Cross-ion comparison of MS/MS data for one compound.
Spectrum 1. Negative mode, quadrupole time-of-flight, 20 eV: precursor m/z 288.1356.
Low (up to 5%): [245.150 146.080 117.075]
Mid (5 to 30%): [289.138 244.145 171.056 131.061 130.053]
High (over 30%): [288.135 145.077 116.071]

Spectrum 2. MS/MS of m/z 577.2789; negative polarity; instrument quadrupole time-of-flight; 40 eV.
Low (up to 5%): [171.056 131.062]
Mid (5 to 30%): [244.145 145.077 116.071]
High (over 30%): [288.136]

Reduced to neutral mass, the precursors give 289.1429 from 288.1356 as [M-H]-; 289.1431 from 577.2789 as [2M-H]-.
FORMULA: C15H19N3O3
FRAGMENTS: from the [2M-H]- precursor, 288.136 C15H18N3O3-; 244.145 C14H18N3O-; 145.077 C9H9N2-; 116.071 C5H10NO2-
SMILES: Cc1nc2ccccc2n1CC(=O)NC(C(=O)O)C(C)C
